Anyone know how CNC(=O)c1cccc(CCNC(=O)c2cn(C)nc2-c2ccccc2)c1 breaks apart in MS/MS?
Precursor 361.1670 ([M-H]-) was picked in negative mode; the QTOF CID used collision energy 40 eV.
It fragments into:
> 30 %: [146.0598 [C9H8NO-]; 148.0758 [C9H10NO-]; 157.0764 [C10H9N2-]; 174.0563 [C10H8NO2-]]
5–30 %: [128.0503 [C9H6N-]; 148.0857; 185.0685]
